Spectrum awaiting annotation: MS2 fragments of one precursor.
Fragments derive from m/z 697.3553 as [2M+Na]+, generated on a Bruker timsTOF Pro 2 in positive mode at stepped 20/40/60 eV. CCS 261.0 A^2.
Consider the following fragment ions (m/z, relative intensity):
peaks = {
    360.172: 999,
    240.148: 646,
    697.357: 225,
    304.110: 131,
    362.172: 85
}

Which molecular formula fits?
C17H27N3O2S
Annotation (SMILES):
CN1C2CCC1CN(c1ccc(S(=O)(=O)C(C)(C)C)nc1)CC2
